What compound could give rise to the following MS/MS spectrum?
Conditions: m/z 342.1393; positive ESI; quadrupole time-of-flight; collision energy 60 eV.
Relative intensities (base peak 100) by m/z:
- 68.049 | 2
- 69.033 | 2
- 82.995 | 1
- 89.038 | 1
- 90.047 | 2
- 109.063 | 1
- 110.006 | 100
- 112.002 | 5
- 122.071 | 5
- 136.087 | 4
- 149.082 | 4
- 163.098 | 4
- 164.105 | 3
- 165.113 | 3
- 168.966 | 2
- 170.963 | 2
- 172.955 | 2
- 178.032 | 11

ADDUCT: [M+H]+
FORMULA: C17H19N5OS
SMILES: Cc1oc(-c2ccsc2)nc1CN1CCn2c(nnc2C2CC2)C1
